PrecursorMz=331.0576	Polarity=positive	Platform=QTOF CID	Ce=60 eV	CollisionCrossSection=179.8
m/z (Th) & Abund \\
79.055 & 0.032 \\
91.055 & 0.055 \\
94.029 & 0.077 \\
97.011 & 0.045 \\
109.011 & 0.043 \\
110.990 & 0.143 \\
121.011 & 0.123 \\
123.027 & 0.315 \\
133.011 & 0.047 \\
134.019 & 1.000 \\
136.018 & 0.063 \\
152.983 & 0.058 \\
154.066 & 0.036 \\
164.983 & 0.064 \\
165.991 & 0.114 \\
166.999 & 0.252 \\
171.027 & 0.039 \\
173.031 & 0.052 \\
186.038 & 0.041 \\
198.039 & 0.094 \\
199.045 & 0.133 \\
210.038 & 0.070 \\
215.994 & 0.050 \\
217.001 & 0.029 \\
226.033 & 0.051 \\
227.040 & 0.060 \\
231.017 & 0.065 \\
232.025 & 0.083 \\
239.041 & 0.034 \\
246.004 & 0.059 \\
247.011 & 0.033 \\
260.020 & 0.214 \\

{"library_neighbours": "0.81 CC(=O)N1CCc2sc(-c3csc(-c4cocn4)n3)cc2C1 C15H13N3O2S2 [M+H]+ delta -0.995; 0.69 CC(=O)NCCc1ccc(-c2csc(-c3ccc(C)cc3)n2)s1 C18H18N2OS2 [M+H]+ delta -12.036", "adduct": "[M+H]+", "formula": "C16H14N2O2S2", "smiles": "c1ccoc1-c1nc(-c2cc3c(s2)CCN(C(C)=O)C3)cs1"}
